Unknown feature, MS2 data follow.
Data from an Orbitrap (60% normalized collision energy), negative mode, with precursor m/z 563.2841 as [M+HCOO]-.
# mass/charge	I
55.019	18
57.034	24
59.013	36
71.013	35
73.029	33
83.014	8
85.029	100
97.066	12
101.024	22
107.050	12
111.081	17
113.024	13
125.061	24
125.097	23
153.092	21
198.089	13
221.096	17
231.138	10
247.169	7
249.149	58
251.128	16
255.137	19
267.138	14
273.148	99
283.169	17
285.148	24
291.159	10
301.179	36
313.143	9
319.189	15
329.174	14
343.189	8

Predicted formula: C29H42O8
SMILES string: CC1OC(=O)C(C)C1CC(=O)C(C)(O)C1CCC2(O)C3=CC(=O)C4CC(O)C(O)CC4(C)C3CCC12C
Best-known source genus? Ajuga
